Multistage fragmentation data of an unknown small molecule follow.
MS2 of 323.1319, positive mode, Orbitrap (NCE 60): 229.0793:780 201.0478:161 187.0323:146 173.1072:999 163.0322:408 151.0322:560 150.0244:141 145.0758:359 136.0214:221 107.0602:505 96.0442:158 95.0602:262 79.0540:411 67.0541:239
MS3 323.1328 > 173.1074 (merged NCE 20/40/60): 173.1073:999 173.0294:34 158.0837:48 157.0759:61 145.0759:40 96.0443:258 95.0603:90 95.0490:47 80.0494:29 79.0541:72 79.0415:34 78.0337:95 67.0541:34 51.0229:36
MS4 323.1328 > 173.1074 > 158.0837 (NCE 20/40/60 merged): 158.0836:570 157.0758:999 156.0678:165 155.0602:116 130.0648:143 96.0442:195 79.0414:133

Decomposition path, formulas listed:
C18H19N4S+ -(C7H6N2S)-> C11H13N2+ -(CH3)-> C10H10N2+
Adduct	[M+H]+
Formula	C18H18N4S
Smiles	c1ccc(N2CC3CCN(c4nc5ccccc5s4)C3C2)nc1
